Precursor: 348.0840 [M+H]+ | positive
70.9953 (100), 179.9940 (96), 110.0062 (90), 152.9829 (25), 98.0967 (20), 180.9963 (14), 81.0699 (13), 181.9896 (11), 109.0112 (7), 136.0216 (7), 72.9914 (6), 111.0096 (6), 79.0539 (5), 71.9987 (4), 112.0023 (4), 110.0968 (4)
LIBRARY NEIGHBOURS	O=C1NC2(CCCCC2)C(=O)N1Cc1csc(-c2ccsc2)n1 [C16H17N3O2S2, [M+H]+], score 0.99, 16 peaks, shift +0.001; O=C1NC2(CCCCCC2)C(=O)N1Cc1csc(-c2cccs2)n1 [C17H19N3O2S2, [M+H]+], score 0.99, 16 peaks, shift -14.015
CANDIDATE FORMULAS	C24H13NS (-0.4 ppm), C16H17N3O2S2 (+1.5 ppm), C14H8F3N7O (+7.1 ppm); 95 CHNOPSFCl formulas within 10 ppm
FORMULA	C16H17N3O2S2
FRAGMENTS	179.9940 C8H6NS2+, 98.0967 C6H12N+, 81.0699 C6H9+
RDBE	10
SMILES	O=C1NC2(CCCCC2)C(=O)N1Cc1csc(-c2cccs2)n1
INSTRUMENT	Bruker timsTOF Pro 2
COLLISION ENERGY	60 eV
CCS	180.2
